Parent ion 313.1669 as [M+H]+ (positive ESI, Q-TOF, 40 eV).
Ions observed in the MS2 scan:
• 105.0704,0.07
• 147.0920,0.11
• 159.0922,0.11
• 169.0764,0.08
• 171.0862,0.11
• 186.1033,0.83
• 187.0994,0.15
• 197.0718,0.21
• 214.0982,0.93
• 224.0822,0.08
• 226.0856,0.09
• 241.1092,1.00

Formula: C17H20N4O2. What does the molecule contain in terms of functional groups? alcohol, benzene ring, pyrazole, pyrimidine. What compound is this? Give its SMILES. CCC(O)Cn1cnc2c(cnn2-c2cc(C)cc(C)c2)c1=O.
